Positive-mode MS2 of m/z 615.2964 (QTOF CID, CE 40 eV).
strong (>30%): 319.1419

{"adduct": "[2M+Na]+", "formula": "C18H20N2O2", "fragments": "319.1419 C18H20N2NaO2+"}
